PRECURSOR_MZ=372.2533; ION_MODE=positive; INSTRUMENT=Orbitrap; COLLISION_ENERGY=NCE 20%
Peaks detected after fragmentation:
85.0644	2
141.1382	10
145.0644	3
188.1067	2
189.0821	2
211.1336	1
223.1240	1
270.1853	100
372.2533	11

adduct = [M+H]+
formula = C23H33NO3
fragments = 270.1853 C18H24NO+, 145.0644 C10H9O+
smiles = O=C(C1CCC(OCC2CCCO2)CC1)N1CCC(c2ccccc2)CC1
